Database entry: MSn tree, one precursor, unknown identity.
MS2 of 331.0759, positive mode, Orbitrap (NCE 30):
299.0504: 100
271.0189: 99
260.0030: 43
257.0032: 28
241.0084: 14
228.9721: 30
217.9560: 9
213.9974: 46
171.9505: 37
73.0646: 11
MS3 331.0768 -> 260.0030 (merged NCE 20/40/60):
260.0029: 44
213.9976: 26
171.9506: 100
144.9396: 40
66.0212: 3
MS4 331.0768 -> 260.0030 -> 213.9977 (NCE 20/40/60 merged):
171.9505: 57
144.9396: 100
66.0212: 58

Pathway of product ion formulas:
C12H20BrN4O2+ -(C4H9N)-> C8H11BrN3O2+ -(CH2O2)-> C7H9BrN3+
- Precursor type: [M+H]+
- Empirical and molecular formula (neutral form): C12H19BrN4O2
- SMILES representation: Brc1cnc(NC(C)C)nc1C(=O)NCCCOC
